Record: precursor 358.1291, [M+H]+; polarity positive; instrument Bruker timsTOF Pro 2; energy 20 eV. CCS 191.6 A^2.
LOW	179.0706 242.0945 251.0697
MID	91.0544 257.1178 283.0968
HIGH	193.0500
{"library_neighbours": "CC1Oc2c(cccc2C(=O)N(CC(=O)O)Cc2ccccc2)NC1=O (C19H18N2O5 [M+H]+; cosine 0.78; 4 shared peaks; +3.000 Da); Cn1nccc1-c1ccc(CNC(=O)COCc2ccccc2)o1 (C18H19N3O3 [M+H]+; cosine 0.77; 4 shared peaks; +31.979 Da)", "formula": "C19H19NO6", "smiles": "c1c(C(=O)NCC(=O)OCc2ccccc2)cc2c(c1OC)OCCO2"}
